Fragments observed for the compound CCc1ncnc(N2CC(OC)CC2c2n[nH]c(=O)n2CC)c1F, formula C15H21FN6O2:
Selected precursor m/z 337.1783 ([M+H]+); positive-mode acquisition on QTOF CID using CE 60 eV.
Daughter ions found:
126.0594 100.0 C6H7FN2+
154.0783 64.3 C7H9FN3+
166.0785 60.3 C8H9FN3+
136.0516 56.1
125.0517 38.5 C6H6FN2+
183.0813 38.4
162.0671 27.4
154.0421 20.4
163.0743 17.2
142.0785 13.1 C6H9FN3+
156.0701 12.7
94.0531 12.0
CCS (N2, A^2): 177.8
